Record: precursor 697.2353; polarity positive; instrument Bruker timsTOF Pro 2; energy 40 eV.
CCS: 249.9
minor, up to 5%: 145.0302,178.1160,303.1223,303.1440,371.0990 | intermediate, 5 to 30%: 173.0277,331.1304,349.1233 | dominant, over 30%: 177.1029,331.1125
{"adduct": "[2M+H]+", "formula": "C17H20N2O4S", "fragments": "177.1029 C10H13N2O+; 173.0277 C7H9O3S+; 145.0302 C6H9O2S+", "smiles": "O=C(CC1(C(=O)O)CCSC1)Nc1cccc(N2CCCC2=O)c1", "name": "3-({[3-(2-oxopyrrolidin-1-yl)phenyl]carbamoyl}methyl)thiolane-3-carboxylic acid"}
